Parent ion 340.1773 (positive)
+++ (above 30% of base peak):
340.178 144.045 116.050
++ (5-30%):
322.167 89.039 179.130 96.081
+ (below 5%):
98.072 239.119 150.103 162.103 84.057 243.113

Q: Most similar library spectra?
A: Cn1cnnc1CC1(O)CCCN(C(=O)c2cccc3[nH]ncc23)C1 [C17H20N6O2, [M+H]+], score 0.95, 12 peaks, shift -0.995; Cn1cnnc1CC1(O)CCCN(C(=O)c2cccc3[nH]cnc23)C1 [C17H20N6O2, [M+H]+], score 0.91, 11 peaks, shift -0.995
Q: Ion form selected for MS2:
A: [M+H]+
Q: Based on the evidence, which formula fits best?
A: C18H21N5O2
Q: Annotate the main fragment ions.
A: 322.167 C18H20N5O+, 144.045 C9H6NO+, 116.050 C8H6N+
Q: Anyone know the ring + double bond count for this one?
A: 11
Q: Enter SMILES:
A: Cc1cc(C#N)ccc1C(=O)N1CCCC(O)(Cc2nncn2C)C1
Q: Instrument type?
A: Bruker timsTOF Pro 2
Q: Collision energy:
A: stepped 20/40/60 eV
Q: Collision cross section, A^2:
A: 183.3
